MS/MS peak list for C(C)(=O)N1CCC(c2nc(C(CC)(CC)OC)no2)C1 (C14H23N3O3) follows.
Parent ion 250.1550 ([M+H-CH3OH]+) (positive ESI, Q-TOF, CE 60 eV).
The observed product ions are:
peak 68.049 / 115 C4H6N+
peak 70.065 / 699 C4H8N+
peak 82.053 / 41 C4H6N2+
peak 82.066 / 29 C5H8N+
peak 98.061 / 1000 C5H8NO+
peak 108.067 / 31 C6H8N2+
peak 163.088 / 69 C9H11N2O+
CCS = 162.2
